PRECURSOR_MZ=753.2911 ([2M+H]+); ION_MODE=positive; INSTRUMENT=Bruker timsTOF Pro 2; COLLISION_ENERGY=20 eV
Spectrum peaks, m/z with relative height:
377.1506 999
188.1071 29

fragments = 377.1506 C22H21N2O4+
formula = C22H20N2O4
smiles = CC(NC(=O)c1cc(=O)c2ccccc2o1)c1ccc(N2CCCC2=O)cc1
